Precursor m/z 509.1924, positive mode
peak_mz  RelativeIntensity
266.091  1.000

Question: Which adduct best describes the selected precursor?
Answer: [2M+Na]+
Question: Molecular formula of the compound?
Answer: C13H13N3O2
Question: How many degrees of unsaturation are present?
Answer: 9
Question: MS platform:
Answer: Bruker timsTOF Pro 2
Question: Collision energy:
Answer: 40 eV
Question: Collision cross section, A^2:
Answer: 227.0
